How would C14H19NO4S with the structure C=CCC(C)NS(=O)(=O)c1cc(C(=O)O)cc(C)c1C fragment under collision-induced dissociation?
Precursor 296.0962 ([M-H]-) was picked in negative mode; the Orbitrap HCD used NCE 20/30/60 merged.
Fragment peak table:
63.9619/43 [O2S-]
64.9697/32 [HO2S-]
99.9955/3
148.0433/100 [C5H10NO2S-]
185.0482/5
252.1062/8 [C13H18NO2S-]
296.0961/22 [C14H18NO4S-]
